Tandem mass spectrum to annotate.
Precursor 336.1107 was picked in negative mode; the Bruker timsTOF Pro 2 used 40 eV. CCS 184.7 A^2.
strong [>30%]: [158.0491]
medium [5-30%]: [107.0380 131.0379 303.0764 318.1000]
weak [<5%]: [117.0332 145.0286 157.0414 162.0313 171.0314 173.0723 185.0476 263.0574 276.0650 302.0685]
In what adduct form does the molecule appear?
[M-H]-
Formula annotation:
C17H15N5O3
Candidate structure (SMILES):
COc1ccc(-n2ccc(C(=O)Nc3cnccc3C(N)=O)n2)cc1
